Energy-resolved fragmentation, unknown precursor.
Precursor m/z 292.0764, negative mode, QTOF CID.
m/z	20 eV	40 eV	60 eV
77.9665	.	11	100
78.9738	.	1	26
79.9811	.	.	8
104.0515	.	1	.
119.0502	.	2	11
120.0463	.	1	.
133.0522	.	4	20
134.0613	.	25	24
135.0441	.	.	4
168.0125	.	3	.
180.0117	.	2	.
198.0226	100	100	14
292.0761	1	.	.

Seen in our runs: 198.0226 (C8H8NO3S-) tops the low-energy scan, 77.9665 (NO2S-) tops the high-energy scan.
1. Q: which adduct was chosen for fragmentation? [M-H]-
2. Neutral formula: C13H15N3O3S
3. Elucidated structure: c12c(cccc1S(=O)(=O)NC(C)c1cc[nH]n1)CCO2
